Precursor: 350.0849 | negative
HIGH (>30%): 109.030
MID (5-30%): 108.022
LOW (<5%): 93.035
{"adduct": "[M-H]-", "formula": "C20H17NO3S", "groups": "amide, benzene ring, thiophene", "smiles": "O=C(NC(c1ccccc1)c1cccs1)C1COc2ccccc2O1", "instrument": "Bruker timsTOF Pro 2", "collision_energy": "60 eV", "ccs": "185.9"}
